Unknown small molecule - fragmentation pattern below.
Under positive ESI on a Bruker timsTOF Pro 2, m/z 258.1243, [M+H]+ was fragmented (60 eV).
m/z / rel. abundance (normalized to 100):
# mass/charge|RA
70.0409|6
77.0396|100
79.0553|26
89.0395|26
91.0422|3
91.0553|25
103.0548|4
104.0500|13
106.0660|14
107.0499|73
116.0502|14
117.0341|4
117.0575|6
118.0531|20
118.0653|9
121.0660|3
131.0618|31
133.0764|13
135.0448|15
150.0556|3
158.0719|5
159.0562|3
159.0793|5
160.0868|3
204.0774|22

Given [M+H]+, one obtains M = 258.1243 - 1.0073 = 257.1170 Da.
How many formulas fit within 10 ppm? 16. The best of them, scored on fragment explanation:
C11H16FN3O3 -2.1 ppm, 88%
C14H15N3O2 +2.3 ppm, 100%
C12H20NO3P -4.1 ppm, 80%
C9H16ClN7 +5.6 ppm, 87%
C7H12FN9O +8.3 ppm, 97%
Since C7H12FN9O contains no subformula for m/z 135.0448, and C14H15N3O2 yields C8H7O2+, the latter is preferred.
Final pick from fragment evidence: C14H15N3O2, at +2.3 ppm, RDBE 9.
My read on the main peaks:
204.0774 C10H10N3O2+, loss of C4H6
107.0499 C7H7O+, loss of C7H9N3O
91.0553 C7H7+, loss of C7H9N3O2
89.0395 C7H5+, loss of C7H11N3O2
77.0396 C6H5+, loss of C8H11N3O2; phenyl
Suggested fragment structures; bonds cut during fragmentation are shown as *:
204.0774 *OC(=O)c1ccc(-n2cncn2)c(C)c1
91.0553 *c1ccc(*)c(C)c1
89.0395 *c1ccc(*)c(C)c1
It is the C14H15N3O2 compound drawn as c1(-n2cncn2)ccc(C(=O)OC2CCC2)cc1C.
